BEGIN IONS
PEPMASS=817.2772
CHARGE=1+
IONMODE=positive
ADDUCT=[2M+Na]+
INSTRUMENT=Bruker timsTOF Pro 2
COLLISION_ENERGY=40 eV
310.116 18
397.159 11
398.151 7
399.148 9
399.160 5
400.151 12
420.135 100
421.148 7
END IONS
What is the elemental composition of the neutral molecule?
C21H23N3O3S
Note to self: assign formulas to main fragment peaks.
420.135 C21H23N3NaO3S+; 310.116 C15H17N3NaO3+
Resolved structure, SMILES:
Cc1ccc(Cc2noc(C3CCCN(C(=O)COc4ccccc4)C3)n2)s1
